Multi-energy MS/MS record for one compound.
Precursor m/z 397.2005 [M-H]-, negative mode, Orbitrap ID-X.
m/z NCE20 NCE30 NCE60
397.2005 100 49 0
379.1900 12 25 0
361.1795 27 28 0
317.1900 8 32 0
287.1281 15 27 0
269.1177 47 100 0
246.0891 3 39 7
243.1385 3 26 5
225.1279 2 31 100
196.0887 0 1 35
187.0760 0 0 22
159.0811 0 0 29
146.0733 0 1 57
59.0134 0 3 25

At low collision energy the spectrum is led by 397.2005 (C24H29O5-); at high energy, 225.1279 (C16H17O-) takes over.
Annotate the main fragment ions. 379.1900 C24H27O4-; 361.1795 C24H25O3-; 317.1900 C23H25O-; 287.1281 C17H19O4-; 269.1177 C17H17O3-; 246.0891 C14H14O4-; 243.1385 C16H19O2-; 225.1279 C16H17O-. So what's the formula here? C24H30O5. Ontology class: Fatty Acyls / Fatty alcohols. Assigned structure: O1c2c(CCCC(=O)O)cccc2C2C1CC(O)C2C=CC(O)C(C)CC#CC. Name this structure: beraprost.
